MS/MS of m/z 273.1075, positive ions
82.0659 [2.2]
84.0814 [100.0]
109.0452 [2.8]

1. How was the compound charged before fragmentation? [M+H]+
2. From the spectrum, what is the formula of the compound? C12H17FN2O2S
3. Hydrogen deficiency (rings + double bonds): 5
4. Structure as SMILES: Cc1c(F)cccc1S(=O)(=O)NC1CCCNC1
5. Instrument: Bruker timsTOF Pro 2
6. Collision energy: 40 eV
7. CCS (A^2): 160.1
